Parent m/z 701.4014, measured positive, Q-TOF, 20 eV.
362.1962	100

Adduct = [2M+Na]+
Formula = C19H25N5O
Precursor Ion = C38H50N10NaO2+
